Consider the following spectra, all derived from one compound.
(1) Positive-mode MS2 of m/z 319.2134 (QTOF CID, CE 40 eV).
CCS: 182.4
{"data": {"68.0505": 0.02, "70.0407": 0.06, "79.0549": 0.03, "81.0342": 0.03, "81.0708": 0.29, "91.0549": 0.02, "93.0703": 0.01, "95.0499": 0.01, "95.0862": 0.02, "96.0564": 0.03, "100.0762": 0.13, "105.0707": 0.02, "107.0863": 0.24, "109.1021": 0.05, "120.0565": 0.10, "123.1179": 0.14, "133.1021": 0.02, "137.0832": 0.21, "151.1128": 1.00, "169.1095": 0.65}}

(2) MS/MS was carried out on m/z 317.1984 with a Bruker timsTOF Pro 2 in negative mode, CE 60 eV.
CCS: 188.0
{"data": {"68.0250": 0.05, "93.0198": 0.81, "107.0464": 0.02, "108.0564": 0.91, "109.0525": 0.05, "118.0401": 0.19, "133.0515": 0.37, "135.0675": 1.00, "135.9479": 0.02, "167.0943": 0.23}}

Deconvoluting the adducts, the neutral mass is 318.2061 from 319.2134 as [M+H]+, 318.2057 from 317.1984 as [M-H]-.
Formula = C17H26N4O2
Fragments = from the [M+H]+ precursor, 169.1095 C7H13N4O+, 151.1128 C10H15O+, 137.0832 C6H9N4+, 107.0863 C8H11+, 81.0708 C6H9+
Smiles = COC1CC(c2ncn[nH]2)N(C(=O)C=C2CCC(C)(C)CC2)C1
Name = 2-(4,4-dimethylcyclohexylidene)-1-[(2S,4R)-4-methoxy-2-(1H-1,2,4-triazol-5-yl)pyrrolidin-1-yl]ethan-1-one
